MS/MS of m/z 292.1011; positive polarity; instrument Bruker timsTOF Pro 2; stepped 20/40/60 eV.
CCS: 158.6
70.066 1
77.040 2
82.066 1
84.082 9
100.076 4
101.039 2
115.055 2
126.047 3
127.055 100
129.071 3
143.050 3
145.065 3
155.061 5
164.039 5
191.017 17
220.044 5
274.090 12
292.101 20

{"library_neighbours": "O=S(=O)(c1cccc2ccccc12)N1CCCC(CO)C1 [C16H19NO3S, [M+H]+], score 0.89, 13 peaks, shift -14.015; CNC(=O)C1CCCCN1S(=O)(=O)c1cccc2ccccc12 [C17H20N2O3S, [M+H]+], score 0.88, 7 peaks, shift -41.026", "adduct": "[M+H]+", "formula": "C15H17NO3S", "precursor_ion": "C15H18NO3S+", "smiles": "O=S(=O)(c1cccc2ccccc12)N1CCCC1CO"}
